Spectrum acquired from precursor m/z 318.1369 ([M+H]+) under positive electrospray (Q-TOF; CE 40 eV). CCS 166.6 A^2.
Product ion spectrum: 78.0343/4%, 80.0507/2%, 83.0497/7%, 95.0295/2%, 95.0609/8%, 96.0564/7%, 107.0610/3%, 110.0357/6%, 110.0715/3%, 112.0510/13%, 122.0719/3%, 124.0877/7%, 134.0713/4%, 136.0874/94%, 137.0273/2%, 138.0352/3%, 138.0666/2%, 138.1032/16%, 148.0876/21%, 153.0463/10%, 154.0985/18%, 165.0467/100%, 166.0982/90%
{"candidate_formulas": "C15H16FN5O2 (+2.6 ppm), C11H22ClF2N3O3 (-6.8 ppm), C13H26Cl2FNO2 (-9.0 ppm); 42 CHNOPSFCl formulas within 10 ppm", "formula": "C15H16FN5O2", "fragments": "165.0467 C8H6FN2O+, 136.0874 C7H10N3+, 112.0510 C4H6N3O+", "smiles": "C1(CNc2nc3c(F)cccc3o2)CCOC1c1nnc(C)[nH]1"}
